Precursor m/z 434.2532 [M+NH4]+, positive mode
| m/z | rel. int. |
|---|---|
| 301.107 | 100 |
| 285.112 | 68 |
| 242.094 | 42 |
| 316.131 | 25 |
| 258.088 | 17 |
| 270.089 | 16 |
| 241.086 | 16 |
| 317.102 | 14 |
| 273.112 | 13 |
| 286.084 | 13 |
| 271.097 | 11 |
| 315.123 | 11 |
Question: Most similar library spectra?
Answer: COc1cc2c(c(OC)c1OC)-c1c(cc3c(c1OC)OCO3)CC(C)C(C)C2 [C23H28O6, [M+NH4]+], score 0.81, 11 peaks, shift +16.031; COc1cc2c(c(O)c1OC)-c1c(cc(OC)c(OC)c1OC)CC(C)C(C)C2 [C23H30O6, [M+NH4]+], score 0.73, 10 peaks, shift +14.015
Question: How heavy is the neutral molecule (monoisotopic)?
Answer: 416.2199
Question: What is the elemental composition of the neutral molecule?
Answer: C24H32O6
Question: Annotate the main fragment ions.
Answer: 317.102 C17H17O6+; 316.131 C18H20O5+; 301.107 C17H17O5+; 285.112 C17H17O4+; 270.089 C16H14O4+
Question: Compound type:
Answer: Phenylpropanoids and polyketides > Tannins > Hydrolyzable tannins
Question: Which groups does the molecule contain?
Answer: methoxy; benzene ring
Question: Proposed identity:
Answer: schisandrin A
Question: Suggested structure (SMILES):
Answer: COc1cc2c(c(OC)c1OC)-c1c(cc(OC)c(OC)c1OC)CC(C)C(C)C2
Question: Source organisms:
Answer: Schisandra chinensis, Schisandra rubriflora, among others
Question: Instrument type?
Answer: Orbitrap ID-X
Question: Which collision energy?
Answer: NCE 60%
